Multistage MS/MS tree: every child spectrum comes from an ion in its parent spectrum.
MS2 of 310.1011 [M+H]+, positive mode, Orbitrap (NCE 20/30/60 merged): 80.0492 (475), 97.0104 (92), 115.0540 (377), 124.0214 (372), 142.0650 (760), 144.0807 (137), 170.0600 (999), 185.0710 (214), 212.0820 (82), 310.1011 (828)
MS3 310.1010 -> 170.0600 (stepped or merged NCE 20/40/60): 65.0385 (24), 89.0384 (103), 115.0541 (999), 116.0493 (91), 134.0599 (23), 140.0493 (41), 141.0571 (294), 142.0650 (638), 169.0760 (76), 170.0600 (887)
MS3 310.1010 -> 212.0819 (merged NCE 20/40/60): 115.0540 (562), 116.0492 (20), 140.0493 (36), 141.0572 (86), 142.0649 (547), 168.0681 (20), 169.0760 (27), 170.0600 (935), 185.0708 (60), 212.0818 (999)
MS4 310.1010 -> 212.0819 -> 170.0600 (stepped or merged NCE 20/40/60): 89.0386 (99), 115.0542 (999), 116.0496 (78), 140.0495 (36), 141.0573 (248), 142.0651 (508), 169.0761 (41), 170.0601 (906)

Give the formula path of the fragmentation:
C17H16N3OS+ -(C6H8N2S)-> C11H8NO+
C17H16N3OS+ -(C5H6S)-> C12H10N3O+ -(CH2N2)-> C11H8NO+
- Formula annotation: C17H15N3OS
- What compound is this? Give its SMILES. Cc1ccsc1C=NNC(=O)c1ccc(-n2cccc2)cc1
- Proposed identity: N'-[(3-methyl-2-thienyl)methylene]-4-(1H-pyrrol-1-yl)benzohydrazide
